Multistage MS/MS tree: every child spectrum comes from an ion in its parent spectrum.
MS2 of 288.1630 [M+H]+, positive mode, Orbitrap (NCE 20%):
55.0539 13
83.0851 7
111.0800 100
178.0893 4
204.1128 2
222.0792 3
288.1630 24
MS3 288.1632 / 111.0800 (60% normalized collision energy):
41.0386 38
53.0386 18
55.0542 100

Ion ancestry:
C14H26NO3S+, minus C7H15NO2S gives C7H11O+
formula	C14H25NO3S
smiles	CCCC1(C(=O)N2CCCC(S(C)(=O)=O)CC2)CC1
